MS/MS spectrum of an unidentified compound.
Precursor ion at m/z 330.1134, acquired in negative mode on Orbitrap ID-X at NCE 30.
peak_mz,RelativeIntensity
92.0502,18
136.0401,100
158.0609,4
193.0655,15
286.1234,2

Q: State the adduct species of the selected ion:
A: [M-H]-
Q: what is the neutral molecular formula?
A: C21H17NO3
Q: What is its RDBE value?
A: 14
Q: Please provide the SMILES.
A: CC(=CC(=O)Nc1ccccc1C(=O)O)c1ccc2ccccc2c1
